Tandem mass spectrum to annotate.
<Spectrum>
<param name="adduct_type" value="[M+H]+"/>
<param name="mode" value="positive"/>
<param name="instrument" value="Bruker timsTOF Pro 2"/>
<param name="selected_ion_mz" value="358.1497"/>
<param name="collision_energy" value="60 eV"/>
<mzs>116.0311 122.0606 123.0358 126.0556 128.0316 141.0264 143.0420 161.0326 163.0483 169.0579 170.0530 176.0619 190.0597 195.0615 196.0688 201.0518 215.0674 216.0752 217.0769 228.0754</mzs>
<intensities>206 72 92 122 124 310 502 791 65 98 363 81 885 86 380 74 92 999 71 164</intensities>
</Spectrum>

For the [M+H]+ case the neutral comes to 358.1497 - 1.0073 = 357.1424 Da.
63 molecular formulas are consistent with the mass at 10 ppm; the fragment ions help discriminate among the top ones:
C11H20N9O3P -0.7 ppm, 97%
C16H22F2N3O2P +1.8 ppm, 97%
C15H21F2N5OS -3.0 ppm, 94%
C10H24N5O7P +3.0 ppm, 94%
C15H18F3N5O2 +3.3 ppm, 100%
Coverage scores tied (C15H18F3N5O2, C11H20N9O3P); formula set to C15H18F3N5O2 (+3.3 ppm, RDBE 8).
Major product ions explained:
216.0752 C9H9F3N3+, loss of C6H10N2O2
190.0597 C7H7F3N3+, loss of C8H12N2O2
170.0530 C7H6F2N3+, loss of C8H13FN2O2
161.0326 C6H4F3N2+, loss of C9H15N3O2
143.0420 C6H5F2N2+, loss of C9H14FN3O2
Which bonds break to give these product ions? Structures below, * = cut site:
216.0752 *C1CN(c2nc(C)cc(C(F)(F)F)n2)C1
161.0326 *c1nc(C)cc(C(F)(F)F)n1
Solution: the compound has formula C15H18F3N5O2 and SMILES CNC(=O)C1CC(=O)N(C2CN(c3nc(C)cc(C(F)(F)F)n3)C2)C1.
